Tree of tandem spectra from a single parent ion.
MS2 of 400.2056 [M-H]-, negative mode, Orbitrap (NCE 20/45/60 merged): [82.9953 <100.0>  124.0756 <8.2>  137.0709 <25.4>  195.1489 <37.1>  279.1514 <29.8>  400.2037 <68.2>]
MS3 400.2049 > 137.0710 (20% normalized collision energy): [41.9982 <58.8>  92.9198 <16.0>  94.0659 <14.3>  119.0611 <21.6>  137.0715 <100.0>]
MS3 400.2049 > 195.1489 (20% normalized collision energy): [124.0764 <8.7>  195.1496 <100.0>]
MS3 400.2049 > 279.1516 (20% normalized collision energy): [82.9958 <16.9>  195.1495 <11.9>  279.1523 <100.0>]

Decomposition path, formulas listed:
C22H30N3O2S- -(C15H21NOS)-> C7H9N2O-
C22H30N3O2S- -(C11H11NOS)-> C11H19N2O-
formula: C22H31N3O2S
smiles: Cc1cc(C)c(C(=O)N2CCC(CC(=O)NC(c3cccs3)C(C)C)CC2)[nH]1
name: 2-[1-(3,5-DIMETHYL-1H-PYRROLE-2-CARBONYL)PIPERIDIN-4-YL]-N-[2-METHYL-1-(THIOPHEN-2-YL)PROPYL]ACETAMIDE
